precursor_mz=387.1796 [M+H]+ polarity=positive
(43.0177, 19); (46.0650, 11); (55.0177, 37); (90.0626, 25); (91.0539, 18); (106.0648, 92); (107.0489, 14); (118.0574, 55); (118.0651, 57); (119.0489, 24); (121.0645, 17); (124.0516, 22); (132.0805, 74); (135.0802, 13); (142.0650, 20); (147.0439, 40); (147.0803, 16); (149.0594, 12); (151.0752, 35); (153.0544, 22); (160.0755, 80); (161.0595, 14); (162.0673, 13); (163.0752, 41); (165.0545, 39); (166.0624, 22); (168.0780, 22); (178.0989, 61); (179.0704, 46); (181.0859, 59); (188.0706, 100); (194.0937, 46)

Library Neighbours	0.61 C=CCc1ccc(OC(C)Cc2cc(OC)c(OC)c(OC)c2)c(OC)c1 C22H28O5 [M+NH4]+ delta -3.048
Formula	C22H26O6
Fragments	194.0937 C11H14O3+, 181.0859 C10H13O3+, 178.0989 C11H14O2+
Groups	aldehyde, methoxy, benzene ring
Smiles	COc1cc(C=CC=O)ccc1OC(C)Cc1cc(OC)c(OC)c(OC)c1
Instrument	Orbitrap ID-X
Collision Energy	NCE 60%
